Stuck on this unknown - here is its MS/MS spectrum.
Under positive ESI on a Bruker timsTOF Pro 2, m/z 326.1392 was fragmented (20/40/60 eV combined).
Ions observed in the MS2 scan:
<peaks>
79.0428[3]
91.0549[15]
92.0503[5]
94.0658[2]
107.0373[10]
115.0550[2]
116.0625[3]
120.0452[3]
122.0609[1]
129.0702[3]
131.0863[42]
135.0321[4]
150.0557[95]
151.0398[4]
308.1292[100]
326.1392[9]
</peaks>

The [M+H]+ assignment implies a neutral mass of 326.1392 - 1.0073 = 325.1319 Da.
For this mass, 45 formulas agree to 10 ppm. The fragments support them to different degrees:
C19H19NO4 +1.6 ppm, 99%
C16H20FNO5 -1.9 ppm, 100%
C13H20N5O3P +4.8 ppm, 100%
Parsimony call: C19H19NO4 (+1.6 ppm, RDBE 11) beats C16H20FNO5, which covers the fragments equally but needs more heteroatom kinds.
How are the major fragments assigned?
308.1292 C19H18NO3+, loss of water (H2O)
150.0557 C8H8NO2+, loss of C11H12O2
135.0321 C7H5NO2+, loss of C12H15O2
131.0863 C10H11+, loss of C9H9NO4
107.0373 C6H5NO+, loss of C13H15O3
92.0503 C6H6N+, loss of C13H14O4
91.0549 C7H7+, loss of C12H13NO4; benzyl/tropylium
Here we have 2-methoxy-4-(1,2,3,4-tetrahydronaphthalene-1-amido)benzoic acid, C19H19NO4, whose SMILES is COc1cc(NC(=O)C2CCCc3ccccc32)ccc1C(=O)O.
Configuration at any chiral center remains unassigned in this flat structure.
